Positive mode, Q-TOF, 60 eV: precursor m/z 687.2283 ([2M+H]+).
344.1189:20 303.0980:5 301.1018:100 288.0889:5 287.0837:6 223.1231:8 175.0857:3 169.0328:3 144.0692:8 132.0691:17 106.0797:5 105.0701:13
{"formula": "C16H17N5O2S", "fragments": "105.0701 C8H9+", "smiles": "Cc1ccc(C)c(S(=O)(=O)Nc2cccc(-c3nnnn3C)c2)c1"}
